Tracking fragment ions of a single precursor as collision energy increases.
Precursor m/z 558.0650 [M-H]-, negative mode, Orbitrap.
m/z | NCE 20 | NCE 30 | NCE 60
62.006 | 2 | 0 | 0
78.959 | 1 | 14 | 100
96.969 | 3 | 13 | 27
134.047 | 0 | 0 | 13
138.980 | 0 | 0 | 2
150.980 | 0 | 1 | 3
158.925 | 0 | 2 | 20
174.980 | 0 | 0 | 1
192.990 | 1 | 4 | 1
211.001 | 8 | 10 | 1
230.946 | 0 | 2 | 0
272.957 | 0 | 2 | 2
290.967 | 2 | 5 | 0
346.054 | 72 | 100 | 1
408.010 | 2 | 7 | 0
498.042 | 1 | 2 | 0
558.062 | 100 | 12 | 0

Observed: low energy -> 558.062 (C15H22N5O14P2-) base peak; high energy -> 78.959 (O3P-) base peak.
1. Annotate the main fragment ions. 158.925 HO6P2-, 134.047 C5H4N5-, 96.969 H2O4P-, 78.959 O3P-
2. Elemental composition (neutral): C15H23N5O14P2
3. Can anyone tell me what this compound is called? Adenosine 5'-diphosphoribose
4. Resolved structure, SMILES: Nc1ncnc2c1ncn2C1OC(COP(=O)(O)OP(=O)(O)OCC(O)C(O)C(O)C=O)C(O)C1O
